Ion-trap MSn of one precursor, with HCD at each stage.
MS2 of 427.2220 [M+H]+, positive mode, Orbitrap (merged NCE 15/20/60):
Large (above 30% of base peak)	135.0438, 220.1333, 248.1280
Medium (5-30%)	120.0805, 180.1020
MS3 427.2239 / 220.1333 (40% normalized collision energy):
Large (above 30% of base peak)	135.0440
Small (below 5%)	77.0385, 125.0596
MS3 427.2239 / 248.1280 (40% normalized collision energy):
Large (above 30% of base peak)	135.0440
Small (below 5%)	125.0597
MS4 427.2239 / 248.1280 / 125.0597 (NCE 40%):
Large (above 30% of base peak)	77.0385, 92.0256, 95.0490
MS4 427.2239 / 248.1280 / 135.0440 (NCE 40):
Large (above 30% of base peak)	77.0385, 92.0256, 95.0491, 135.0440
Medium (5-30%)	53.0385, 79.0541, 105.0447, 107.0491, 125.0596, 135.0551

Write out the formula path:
C24H31N2O5+, minus C11H13NO3 gives C13H18NO2+
C24H31N2O5+, minus C10H13NO2 gives C14H18NO3+, minus C7H9NO gives C7H9O2+
C24H31N2O5+, minus C10H13NO2 gives C14H18NO3+, minus C6H11NO gives C8H7O2+
Formula	C24H30N2O5
Smiles	c1(CC(NC(=O)C(CC(C)C)NC(=O)c2ccc(OC)cc2)C(=O)OC)ccccc1
